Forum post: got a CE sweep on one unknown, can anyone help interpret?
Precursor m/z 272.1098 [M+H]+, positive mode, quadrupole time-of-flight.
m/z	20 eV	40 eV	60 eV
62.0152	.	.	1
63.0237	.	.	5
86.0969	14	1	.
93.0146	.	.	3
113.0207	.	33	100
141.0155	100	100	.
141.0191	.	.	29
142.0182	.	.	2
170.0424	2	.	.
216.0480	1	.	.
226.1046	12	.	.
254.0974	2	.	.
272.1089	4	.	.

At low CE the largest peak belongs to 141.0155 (C7H3F2O+); by high CE, 113.0207 (C6H3F2+) is largest.
Question: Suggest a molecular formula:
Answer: C13H15F2NO3
Question: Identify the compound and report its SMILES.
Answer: CC(C)CN(CC(=O)O)C(=O)c1cc(F)ccc1F
Question: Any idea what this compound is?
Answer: 2-[1-(2,5-difluorophenyl)-N-(2-methylpropyl)formamido]acetic acid
